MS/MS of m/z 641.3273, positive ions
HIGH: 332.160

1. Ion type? [2M+Na]+
2. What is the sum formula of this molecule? C15H23N3O4
3. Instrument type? Bruker timsTOF Pro 2
4. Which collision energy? 40 eV
5. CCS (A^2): 238.8
